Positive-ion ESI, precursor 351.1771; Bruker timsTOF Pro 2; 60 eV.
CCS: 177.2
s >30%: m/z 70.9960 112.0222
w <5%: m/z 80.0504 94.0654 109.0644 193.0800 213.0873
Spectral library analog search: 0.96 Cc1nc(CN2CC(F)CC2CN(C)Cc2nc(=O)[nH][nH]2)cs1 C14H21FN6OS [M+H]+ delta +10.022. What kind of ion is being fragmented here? [M+H]+. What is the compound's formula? C16H23FN6S. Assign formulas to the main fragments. 112.0222 C5H6NS+. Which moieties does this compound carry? tertiary amine; pyrrolidine; thiazole; pyrimidine. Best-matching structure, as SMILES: Cc1nc(CN2CC(F)CC2CN(C)Cc2nccc(N)n2)cs1.
